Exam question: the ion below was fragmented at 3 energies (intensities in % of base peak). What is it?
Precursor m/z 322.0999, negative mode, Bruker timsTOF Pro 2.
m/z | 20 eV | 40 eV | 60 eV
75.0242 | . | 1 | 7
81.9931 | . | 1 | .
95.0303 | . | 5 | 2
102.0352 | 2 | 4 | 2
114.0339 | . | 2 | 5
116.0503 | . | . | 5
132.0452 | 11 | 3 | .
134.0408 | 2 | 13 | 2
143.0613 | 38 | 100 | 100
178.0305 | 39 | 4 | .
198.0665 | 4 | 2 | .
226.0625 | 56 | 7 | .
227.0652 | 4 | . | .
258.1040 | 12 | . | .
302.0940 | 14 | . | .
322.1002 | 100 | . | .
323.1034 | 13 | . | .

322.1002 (C18H13FN3O2-) is most intense at low collision energy but is overtaken by 143.0613 (C9H7N2-) at high collision energy.
ADDUCT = [M-H]-
FRAGMENTS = 302.0940 C18H12N3O2-; 258.1040 C17H12N3-; 226.0625 C12H8N3O2-; 178.0305 C9H5FNO2-; 143.0613 C9H7N2-; 134.0408 C8H5FN-; 132.0452 C8H6NO-
FORMULA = C18H14FN3O2
SMILES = O=C(CNC(=O)c1ccccc1F)Nc1ccc2ncccc2c1
